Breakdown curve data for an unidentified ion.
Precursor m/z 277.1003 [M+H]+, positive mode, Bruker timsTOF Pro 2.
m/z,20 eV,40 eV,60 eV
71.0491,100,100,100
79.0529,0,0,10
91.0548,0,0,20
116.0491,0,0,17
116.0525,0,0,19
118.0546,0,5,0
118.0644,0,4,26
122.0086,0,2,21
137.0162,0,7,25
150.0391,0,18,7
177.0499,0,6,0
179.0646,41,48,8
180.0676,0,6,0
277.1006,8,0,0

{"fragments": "179.0646 C9H11N2S+, 150.0391 C8H8NS+, 137.0162 C6H5N2S+, 71.0491 C4H7O+", "formula": "C14H16N2O2S", "smiles": "N#Cc1c(NC(=O)C2CCCO2)sc2c1CCCC2"}
